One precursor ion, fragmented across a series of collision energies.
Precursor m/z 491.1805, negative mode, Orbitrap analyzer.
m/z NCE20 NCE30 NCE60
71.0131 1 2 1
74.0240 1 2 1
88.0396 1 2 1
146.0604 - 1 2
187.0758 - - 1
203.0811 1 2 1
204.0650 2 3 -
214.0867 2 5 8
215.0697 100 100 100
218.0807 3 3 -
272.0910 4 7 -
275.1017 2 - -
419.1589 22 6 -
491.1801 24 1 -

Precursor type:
[M-H]-
Suggest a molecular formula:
C27H28N2O7
Resolved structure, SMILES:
Cc1cc(OCC(=O)NC(Cc2ccccc2)C(=O)NCCC(=O)O)c2c3c(c(=O)oc2c1)CCC3
Identity:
EiM07-17368
